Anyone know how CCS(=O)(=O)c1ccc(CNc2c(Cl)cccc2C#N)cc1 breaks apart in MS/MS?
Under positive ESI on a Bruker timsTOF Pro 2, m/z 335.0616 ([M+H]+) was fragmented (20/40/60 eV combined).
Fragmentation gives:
Abundant, above 30% of base peak | 107.0495
Less abundant, 5-30% | 77.0389 [C6H5+]; 183.0480 [C9H11O2S+]
Low abundance, below 5% | 79.0546 [C6H7+]
CCS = 180.6
